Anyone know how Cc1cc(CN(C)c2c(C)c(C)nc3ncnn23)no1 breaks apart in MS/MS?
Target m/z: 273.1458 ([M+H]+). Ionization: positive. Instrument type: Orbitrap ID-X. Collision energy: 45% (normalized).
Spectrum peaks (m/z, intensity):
Major [30-100%]: 148.075	149.082 [C7H9N4+]	150.090	162.090	176.093 [C8H10N5+]. Moderate [5-30%]: 96.045 [C5H6NO+]	108.056	163.098	177.101	190.109 [C9H12N5+].
